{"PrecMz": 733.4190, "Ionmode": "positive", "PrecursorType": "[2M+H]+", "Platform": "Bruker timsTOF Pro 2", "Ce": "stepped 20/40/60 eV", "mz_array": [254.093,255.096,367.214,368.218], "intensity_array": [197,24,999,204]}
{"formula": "C21H26N4O2", "fragments": "367.214 C21H27N4O2+, 254.093 C14H12N3O2+", "smiles": "Cc1nccc(C(=O)Nc2cc(C(=O)N3CC(C)CC(C)C3)ccc2C)n1", "name": "N-[5-(3,5-dimethylpiperidine-1-carbonyl)-2-methylphenyl]-2-methylpyrimidine-4-carboxamide"}
